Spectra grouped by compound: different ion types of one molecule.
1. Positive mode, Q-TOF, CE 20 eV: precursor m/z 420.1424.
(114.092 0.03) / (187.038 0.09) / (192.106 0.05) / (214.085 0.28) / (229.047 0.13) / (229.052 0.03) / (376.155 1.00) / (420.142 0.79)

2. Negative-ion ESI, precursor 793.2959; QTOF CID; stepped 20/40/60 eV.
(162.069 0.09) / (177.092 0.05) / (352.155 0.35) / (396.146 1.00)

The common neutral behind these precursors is 397.1532 from 420.1424 as [M+Na]+, 397.1516 from 793.2959 as [2M-H]-.
Formula	C22H23NO6
Fragments	from the [2M-H]- precursor, 396.146 C22H22NO6-; 352.155 C21H22NO4-; 177.092 C11H13O2-; 162.069 C10H10O2-
Smiles	C1CN(C(=O)c2ccc3c(c2)CCO3)C(CC(=O)O)c2cc(OC)c(OC)cc21
